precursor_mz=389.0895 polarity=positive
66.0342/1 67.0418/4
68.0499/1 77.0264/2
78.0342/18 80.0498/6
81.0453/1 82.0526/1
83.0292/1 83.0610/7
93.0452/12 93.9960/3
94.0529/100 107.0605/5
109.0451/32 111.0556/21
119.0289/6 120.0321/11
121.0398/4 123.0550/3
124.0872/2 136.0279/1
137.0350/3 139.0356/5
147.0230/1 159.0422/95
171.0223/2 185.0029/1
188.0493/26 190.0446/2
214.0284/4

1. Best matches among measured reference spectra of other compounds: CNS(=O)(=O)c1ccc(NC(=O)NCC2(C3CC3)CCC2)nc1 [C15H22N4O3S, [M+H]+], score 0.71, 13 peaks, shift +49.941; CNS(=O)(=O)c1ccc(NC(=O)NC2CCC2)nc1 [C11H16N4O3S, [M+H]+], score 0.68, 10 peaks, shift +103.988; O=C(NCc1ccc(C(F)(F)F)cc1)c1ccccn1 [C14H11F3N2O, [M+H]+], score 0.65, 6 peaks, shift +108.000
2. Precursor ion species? [M+H]+
3. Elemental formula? C15H15F3N4O3S
4. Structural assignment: CNS(=O)(=O)c1ccc(NC(=O)NCc2cccc(C(F)(F)F)c2)nc1
5. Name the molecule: 3-[5-(methylsulfamoyl)pyridin-2-yl]-1-{[3-(trifluoromethyl)phenyl]methyl}urea
6. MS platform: Bruker timsTOF Pro 2
7. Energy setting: 60 eV
8. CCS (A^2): 190.9
